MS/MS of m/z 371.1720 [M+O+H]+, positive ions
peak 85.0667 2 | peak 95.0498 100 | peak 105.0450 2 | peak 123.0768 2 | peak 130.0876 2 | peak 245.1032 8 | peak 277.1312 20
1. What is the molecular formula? C19H22N4O3
2. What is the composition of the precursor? C19H23N4O4+
3. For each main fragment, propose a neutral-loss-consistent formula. 245.1032 C12H13N4O2+, 95.0498 C6H7O+
4. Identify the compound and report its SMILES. COC1(c2nc(-c3ccccn3)no2)CCN(Cc2ccc(C)o2)CC1
5. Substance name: 2-(5-{4-methoxy-1-[(5-methylfuran-2-yl)methyl]piperidin-4-yl}-1,2,4-oxadiazol-3-yl)pyridine
6. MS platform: Bruker timsTOF Pro 2
7. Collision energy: 20/40/60 eV combined
8. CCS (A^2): 191.3
